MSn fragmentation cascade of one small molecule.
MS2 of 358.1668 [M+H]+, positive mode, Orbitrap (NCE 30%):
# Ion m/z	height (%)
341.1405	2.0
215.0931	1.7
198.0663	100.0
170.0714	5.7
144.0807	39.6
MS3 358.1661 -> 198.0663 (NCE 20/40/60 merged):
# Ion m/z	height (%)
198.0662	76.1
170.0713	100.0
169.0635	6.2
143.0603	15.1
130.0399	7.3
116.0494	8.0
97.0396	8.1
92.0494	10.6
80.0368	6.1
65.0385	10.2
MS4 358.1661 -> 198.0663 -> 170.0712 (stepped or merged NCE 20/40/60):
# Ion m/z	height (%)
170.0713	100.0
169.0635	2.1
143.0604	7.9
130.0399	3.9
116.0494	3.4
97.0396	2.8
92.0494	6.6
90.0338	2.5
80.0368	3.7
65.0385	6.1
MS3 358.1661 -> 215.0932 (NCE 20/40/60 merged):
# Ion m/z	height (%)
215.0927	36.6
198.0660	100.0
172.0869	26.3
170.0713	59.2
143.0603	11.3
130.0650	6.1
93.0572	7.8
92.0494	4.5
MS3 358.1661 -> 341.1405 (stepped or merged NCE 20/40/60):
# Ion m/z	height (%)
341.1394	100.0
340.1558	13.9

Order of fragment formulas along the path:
C21H20N5O+ -(C10H12N2)-> C11H8N3O+ -(CO)-> C10H8N3+
C21H20N5O+ -(C10H9N)-> C11H11N4O+
C21H20N5O+ -(H3N)-> C21H17N4O+
1. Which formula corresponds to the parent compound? C21H19N5O
2. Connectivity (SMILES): O=C(NCCc1c[nH]c2ccccc12)c1cccc(Nc2ncccn2)c1
